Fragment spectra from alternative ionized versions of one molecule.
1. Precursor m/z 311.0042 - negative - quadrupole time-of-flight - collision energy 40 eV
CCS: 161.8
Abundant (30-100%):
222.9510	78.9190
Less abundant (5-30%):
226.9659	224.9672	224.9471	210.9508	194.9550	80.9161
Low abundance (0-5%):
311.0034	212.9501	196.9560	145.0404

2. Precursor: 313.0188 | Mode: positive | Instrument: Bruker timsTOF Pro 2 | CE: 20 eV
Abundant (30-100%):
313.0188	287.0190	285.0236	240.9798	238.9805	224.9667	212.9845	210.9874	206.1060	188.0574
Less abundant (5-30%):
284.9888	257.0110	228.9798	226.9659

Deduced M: 312.0115 from 311.0042 as [M-H]-; 312.0115 from 313.0188 as [M+H]+.
Question: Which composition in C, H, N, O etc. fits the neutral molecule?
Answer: C12H13BrN2O3
Question: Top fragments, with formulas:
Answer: from the [M-H]- precursor, 224.9672 C8H6BrN2O-; 222.9510 C8H4BrN2O-; 210.9508 C7H4BrN2O-; 194.9550 C7H4BrN2-; 78.9190 Br-
Question: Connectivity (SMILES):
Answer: CCOCC(=O)N1CC(=O)Nc2cc(Br)ccc21
